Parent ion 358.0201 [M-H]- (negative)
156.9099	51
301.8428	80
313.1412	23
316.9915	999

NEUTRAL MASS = 359.0269
FORMULA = C16H14BrN3O2
SMILES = Cc1noc2ncc(C(=O)NC(C)c3cccc(Br)c3)cc12
INSTRUMENT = Bruker timsTOF Pro 2
COLLISION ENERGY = 20 eV
CCS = 201.2
